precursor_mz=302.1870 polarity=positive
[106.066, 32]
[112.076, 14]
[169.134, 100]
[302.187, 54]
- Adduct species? [M+H]+
- Formula: C17H23N3O2
- Elucidated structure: O=C(NC1CC1)C1CCN(C(=O)CNc2ccccc2)CC1
- Instrument: Bruker timsTOF Pro 2
- Collision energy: 20 eV
- Collision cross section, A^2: 170.2
